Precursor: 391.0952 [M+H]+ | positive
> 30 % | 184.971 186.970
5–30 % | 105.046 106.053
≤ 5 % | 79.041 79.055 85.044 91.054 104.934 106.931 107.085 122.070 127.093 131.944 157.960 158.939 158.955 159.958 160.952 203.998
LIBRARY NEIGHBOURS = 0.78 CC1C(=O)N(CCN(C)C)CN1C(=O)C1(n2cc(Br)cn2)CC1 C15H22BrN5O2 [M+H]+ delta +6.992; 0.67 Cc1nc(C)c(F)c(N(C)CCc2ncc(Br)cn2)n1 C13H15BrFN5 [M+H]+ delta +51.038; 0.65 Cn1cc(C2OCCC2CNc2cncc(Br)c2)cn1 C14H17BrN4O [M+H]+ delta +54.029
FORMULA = C15H21BrF2N4O
GROUPS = urea; pyrimidine; aryl bromide
SMILES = CC(NC(=O)NC(C)C1CCC(F)(F)CC1)c1ncc(Br)cn1
NAME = 3-[1-(5-bromopyrimidin-2-yl)ethyl]-1-[1-(4,4-difluorocyclohexyl)ethyl]urea
INSTRUMENT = Bruker timsTOF Pro 2
COLLISION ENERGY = 60 eV
CCS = 186.1
